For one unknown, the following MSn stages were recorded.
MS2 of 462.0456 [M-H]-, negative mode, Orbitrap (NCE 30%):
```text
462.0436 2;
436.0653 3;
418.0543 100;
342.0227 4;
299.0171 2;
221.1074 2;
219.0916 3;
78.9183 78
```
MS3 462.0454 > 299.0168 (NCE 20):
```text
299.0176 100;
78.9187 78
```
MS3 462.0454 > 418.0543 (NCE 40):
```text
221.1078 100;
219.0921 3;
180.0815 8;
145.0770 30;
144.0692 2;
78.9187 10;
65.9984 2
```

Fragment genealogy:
C23H17BrN3O3- -(CO2)-> C22H17BrN3O-
Which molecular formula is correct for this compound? C23H18BrN3O3. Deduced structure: Cc1cc(C=C(C#N)C(=O)Nc2cccc(Br)c2)c(C)n1-c1ccc(C(=O)O)cc1.
